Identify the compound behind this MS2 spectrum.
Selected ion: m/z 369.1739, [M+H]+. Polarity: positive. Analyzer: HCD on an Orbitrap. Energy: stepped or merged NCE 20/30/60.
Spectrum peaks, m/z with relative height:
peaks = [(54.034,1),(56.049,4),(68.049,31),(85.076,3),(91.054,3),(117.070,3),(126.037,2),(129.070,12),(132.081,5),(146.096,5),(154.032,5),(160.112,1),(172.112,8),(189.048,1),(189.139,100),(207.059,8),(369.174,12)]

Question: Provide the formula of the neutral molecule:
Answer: C20H24N4OS
Question: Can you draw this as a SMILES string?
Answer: O=c1[nH]c(C(C)N2CC(N)C(c3ccccc3)C2)nc2sc(C)c(C)c12
